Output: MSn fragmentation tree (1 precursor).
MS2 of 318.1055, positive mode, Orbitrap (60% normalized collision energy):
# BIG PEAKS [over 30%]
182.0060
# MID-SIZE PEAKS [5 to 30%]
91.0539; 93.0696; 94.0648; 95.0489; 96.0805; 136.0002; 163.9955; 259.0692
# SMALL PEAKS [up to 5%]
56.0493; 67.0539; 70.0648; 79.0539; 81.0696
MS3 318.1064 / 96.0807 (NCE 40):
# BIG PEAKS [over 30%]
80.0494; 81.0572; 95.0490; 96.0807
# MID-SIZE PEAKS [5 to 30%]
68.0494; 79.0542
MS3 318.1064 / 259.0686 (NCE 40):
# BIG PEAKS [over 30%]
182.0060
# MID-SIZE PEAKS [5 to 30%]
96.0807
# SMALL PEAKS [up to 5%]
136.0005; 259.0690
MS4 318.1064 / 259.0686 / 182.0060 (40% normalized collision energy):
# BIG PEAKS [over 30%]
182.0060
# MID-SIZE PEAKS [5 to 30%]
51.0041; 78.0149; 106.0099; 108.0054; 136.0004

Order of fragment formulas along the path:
C13H15F3N3O3+, minus C7H5F3N2O3 gives C6H10N+
C13H15F3N3O3+, minus C2H5NO gives C11H10F3N2O2+, minus C3H8FN gives C8H2F2NO2+
1. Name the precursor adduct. [M+H]+
2. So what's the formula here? C13H14F3N3O3
3. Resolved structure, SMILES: O=C1CCC2CN(C(=O)c3coc(C(F)(F)F)n3)CCC2N1
